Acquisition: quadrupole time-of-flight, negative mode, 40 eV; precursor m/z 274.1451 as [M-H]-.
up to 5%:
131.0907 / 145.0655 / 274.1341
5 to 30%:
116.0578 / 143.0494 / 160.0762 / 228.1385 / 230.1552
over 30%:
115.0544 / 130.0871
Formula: C16H21NO3
Smiles: CC(C)CC(NC(=O)C1Cc2ccccc2C1)C(=O)O
